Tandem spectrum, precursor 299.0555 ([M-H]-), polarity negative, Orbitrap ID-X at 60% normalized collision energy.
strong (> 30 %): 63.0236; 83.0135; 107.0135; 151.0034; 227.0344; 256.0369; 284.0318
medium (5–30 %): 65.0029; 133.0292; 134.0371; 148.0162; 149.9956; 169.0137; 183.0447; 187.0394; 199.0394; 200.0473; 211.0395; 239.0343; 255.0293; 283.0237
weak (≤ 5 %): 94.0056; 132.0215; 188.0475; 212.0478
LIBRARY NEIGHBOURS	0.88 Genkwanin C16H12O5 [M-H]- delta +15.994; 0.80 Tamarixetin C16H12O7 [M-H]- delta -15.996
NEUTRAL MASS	300.0634
CANDIDATE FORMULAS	C10H13FN6S2 (+0.2 ppm), C10H5FN10O (-1.4 ppm), C16H12O6 (-2.0 ppm), C14H12ClF3N2 (-4.4 ppm); 30 CHNOPSFCl formulas within 5 ppm
FORMULA	C16H12O6
FRAGMENTS	284.0318 C15H8O6-; 107.0135 C6H3O2-; 63.0236 C5H3-
DIAGNOSTIC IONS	151.0034 = flavonoid A-ring RDA ion (1,3A-)
NP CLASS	Shikimates and Phenylpropanoids; Flavonoids; Flavones
SMILES	COc1ccc(-c2cc(=O)c3c(O)cc(O)cc3o2)cc1O
NAME	Diosmetin
